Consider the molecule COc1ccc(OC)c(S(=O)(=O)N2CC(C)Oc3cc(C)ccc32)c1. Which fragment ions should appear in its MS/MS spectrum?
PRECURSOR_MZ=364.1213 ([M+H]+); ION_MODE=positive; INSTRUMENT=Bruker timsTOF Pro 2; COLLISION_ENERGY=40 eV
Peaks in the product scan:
# INTENSE, > 30 %
163.100, 134.061
# MODERATE, 5–30 %
162.092, 148.077
# FAINT, ≤ 5 %
178.087, 122.061, 120.045
